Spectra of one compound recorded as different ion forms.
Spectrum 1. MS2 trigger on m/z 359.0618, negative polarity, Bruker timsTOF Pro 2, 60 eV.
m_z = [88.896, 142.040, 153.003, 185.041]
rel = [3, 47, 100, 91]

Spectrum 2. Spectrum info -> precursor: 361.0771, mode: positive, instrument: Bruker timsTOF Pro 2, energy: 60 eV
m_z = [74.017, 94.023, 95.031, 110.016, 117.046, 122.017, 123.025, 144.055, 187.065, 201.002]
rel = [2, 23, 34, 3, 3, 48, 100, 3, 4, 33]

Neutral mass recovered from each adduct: 360.0691 from 359.0618 as [M-H]-, 360.0698 from 361.0771 as [M+H]+.
What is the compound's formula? C16H13FN4O3S
Can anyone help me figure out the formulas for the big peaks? from the [M-H]- precursor, 142.040 C8H4N3-
Structure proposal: CS(=O)(=O)c1ccc(F)c(C(=O)Nc2cccc(-c3nnc[nH]3)c2)c1
